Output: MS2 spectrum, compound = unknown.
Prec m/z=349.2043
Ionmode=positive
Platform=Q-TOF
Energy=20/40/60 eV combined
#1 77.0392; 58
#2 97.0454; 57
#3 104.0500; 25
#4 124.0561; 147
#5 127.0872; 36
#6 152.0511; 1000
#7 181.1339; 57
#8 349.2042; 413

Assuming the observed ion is [M+H]+, M is 349.2043 - 1.0073 = 348.1970 Da.
formula_candidates=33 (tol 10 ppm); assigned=C18H25FN4O2; error=+2.5 ppm; rdbe=8
How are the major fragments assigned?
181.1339 C10H17N2O+, loss of C8H9FN2O
152.0511 C8H7FNO+, loss of C10H19N3O
127.0872 C6H11N2O+, loss of C12H15FN2O
124.0561 C7H7FN+, loss of C11H19N3O2
97.0454 C6H6F+, loss of C12H20N4O2
Give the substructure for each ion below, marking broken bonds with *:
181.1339 *C1CCN(C2CCN(C)C2=O)CC1
152.0511 *C(=O)c1ccc(NC)c(F)c1
124.0561 *c1ccc(NC)c(F)c1
97.0454 *c1ccc(*)c(F)c1
Formula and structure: C18H25FN4O2; C(=O)(NC1CCN(C2CCN(C)C2=O)CC1)c1ccc(NC)c(F)c1
